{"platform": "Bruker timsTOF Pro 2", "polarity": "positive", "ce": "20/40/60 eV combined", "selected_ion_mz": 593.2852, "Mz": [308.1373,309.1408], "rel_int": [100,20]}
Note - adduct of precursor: [2M+Na]+. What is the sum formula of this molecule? C16H19N3O2. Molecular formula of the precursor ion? C32H38N6NaO4+.
